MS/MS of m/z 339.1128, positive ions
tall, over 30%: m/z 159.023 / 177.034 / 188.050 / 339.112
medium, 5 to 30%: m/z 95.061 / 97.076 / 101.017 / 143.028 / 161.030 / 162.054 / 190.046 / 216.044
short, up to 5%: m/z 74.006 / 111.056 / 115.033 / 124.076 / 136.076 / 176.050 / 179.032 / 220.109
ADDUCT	[M+H]+
CANDIDATE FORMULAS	C14H18N4O4S (+1.9 ppm), C12H20F5O3P (-4.4 ppm), C13H20ClF5O2 (-5.0 ppm); 83 CHNOPSFCl formulas within 10 ppm
FORMULA	C14H18N4O4S
FRAGMENTS	216.044 C7H10N3O3S+; 143.028 C5H7N2OS+; 101.017 C3H5N2S+; 97.076 C5H9N2+; 95.061 C5H7N2+
SMILES	COc1cccc(NC(=O)CNS(=O)(=O)c2cn(C)c(C)n2)c1
INSTRUMENT	Bruker timsTOF Pro 2
COLLISION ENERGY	20/40/60 eV combined
CCS	180.9
